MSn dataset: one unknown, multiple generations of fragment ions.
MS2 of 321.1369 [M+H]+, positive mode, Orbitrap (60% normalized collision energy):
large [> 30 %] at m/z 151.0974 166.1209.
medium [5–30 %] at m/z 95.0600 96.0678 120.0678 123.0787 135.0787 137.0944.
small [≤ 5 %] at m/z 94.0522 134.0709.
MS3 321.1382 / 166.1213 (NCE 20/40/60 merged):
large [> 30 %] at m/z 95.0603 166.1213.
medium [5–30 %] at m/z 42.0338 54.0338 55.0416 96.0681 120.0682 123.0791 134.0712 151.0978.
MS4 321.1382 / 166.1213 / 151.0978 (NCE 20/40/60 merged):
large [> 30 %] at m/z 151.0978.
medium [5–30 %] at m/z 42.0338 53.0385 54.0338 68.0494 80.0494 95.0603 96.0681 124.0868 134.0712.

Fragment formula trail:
C15H21N4O2S+, minus C7H7O2S gives C8H14N4+, minus CH3 gives C7H11N4+
- Identify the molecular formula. C15H20N4O2S
- Give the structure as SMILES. Cc1nc(N(C)C)nc(C)c1NS(=O)(=O)Cc1ccccc1
